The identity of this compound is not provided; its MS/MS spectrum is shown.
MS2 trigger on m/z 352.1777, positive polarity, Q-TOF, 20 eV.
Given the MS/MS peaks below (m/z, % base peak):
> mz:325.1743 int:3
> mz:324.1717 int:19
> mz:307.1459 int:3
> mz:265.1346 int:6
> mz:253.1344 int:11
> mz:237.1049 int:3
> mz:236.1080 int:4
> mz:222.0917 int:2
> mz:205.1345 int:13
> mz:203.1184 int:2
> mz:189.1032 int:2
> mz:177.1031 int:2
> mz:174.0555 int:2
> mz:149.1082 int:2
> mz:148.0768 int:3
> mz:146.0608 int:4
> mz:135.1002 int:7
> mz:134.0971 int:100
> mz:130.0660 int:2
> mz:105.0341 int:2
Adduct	[M+H]+
Neutral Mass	351.1695
Fragments	205.1345 C12H17N2O+, 146.0608 C9H8NO+, 134.0971 C9H12N+
Formula	C19H21N5O2
Rdbe	12
Groups	amide; aniline nitrogen; benzene ring
Smiles	CN(C)c1cccc(CNC(=O)CCn2nnc3ccccc3c2=O)c1
Name	N-{[3-(dimethylamino)phenyl]methyl}-3-(4-oxo-3,4-dihydro-1,2,3-benzotriazin-3-yl)propanamide
